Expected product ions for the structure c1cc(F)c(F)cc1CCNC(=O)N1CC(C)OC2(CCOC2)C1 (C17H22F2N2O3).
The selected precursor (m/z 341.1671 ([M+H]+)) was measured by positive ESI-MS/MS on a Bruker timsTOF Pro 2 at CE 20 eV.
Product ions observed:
```text
[70.065, 0.03]
[83.049, 0.25]
[88.076, 0.38]
[101.060, 0.02]
[124.076, 0.03]
[132.081, 0.05]
[140.107, 0.04]
[156.102, 0.02]
[158.118, 1.00]
[178.087, 0.26]
[184.097, 0.12]
[241.115, 0.04]
[297.160, 0.05]
[323.157, 0.02]
[341.168, 0.51]
```
Collision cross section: 175.0
